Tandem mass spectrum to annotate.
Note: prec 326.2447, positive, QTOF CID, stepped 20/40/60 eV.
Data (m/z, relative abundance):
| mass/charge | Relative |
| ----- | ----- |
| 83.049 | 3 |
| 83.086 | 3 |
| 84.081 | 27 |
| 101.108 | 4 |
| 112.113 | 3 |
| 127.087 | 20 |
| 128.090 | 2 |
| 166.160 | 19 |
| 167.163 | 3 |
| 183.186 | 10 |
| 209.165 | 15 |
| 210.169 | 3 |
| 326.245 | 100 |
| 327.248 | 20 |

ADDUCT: [M+H]+
FORMULA: C17H31N3O3
GROUPS: alcohol; tertiary amine; urea; pyrrolidine
SMILES: N(CC1(O)CCOC1)C(=O)NCC1CCCN1C1CCCCC1
